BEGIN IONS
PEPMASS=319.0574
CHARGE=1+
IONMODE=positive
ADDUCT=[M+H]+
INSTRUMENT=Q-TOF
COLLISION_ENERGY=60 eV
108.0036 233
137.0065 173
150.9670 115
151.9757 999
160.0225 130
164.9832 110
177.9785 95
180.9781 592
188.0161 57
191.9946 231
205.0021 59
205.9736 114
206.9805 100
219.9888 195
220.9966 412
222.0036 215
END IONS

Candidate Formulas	C15H14N2O2S2 (+1.4 ppm), C8H14F3N4O2PS (-8.2 ppm), C7H17Cl2N6O2P (-8.3 ppm), C15H6F4N4 (-8.6 ppm); 87 CHNOPSFCl formulas within 10 ppm
Formula	C15H14N2O2S2
Smiles	Cc1nc2c(cc(OCC(=O)NC3CC3)c3ccsc32)s1
